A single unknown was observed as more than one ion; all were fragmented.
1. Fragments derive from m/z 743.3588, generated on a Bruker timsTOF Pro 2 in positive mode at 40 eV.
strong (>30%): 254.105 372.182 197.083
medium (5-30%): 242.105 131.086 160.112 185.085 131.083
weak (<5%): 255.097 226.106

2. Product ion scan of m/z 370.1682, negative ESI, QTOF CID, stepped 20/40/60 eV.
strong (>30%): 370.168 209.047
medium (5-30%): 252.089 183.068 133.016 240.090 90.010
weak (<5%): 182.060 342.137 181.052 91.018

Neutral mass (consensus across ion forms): 371.1758 from 743.3588 as [2M+H]+, 371.1755 from 370.1682 as [M-H]-
Elemental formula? C22H21N5O
Fragment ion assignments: from the [M-H]- precursor, 252.089 C13H10N5O-; 240.090 C12H10N5O-; 209.047 C11H5N4O-; 183.068 C10H7N4-; 133.016 C5HN4O-
Elucidated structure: N#Cc1cnn(-c2ccccc2)c1NC(=O)CN1CCC1Cc1ccccc1
